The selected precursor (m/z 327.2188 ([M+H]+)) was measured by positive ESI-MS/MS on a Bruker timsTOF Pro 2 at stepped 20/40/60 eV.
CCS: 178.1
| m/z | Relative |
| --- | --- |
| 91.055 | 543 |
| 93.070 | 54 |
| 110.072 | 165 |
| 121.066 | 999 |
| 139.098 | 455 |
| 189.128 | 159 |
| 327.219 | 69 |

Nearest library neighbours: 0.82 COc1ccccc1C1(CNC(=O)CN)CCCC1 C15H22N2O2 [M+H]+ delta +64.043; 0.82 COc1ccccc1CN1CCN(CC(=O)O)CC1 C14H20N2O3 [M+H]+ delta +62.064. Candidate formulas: C17H31N2O2P (-2.4 ppm), C19H26N4O (+2.6 ppm), C14H26F4N4 (+6.6 ppm), C12H31N4O4P (+9.9 ppm); 20 CHNOPSFCl formulas within 10 ppm. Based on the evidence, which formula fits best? C19H26N4O. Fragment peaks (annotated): 189.128 C13H17O+; 139.098 C6H11N4+; 121.066 C8H9O+; 110.072 C5H8N3+; 93.070 C7H9+; 91.055 C7H7+. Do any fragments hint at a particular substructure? 91.055 = benzyl/tropylium. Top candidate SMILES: COc1ccccc1C(NCc1nnc2n1CCC2)C1CCCC1.
